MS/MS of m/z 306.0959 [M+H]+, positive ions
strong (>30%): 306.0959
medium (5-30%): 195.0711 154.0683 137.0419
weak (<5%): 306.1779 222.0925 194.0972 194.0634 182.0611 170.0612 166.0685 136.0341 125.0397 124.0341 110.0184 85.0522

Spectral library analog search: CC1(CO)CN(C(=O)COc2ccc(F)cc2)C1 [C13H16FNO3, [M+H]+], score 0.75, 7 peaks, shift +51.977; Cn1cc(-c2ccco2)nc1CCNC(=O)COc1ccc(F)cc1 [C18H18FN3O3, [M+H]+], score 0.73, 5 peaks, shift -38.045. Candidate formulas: C16H16FNO2S (+0.1 ppm), C7H18F2N5O2PS (-0.2 ppm), C8H20NO9P (+3.5 ppm); 23 CHNOPSFCl formulas within 5 ppm. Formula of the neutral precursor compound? C16H16FNO2S. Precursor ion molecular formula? C16H17FNO2S+. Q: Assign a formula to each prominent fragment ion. 195.0711 C10H13NOS+, 166.0685 C9H12NS+, 154.0683 C8H12NS+, 137.0419 C8H9S+. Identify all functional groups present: amide; benzene ring; pyrrolidine; thiophene; aryl fluoride. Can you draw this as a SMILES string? s1ccc(C2CCN(C(=O)COc3ccc(F)cc3)C2)c1. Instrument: Orbitrap ID-X. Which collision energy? NCE 20.
